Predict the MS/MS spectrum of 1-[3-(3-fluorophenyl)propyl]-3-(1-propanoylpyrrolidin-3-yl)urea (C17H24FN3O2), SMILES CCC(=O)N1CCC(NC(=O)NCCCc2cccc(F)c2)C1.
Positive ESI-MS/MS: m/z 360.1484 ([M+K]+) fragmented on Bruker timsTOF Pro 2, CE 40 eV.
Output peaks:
   mass/charge            int     assignment
--------------------------------------------
       87.0925            100       C4H11N2+
      103.0549             27
      135.0562              9
      136.0400             87       C7H6NO2+
      139.0316             95
      179.0824             60     C9H11N2O2+
      204.1130             11
      222.1246             19
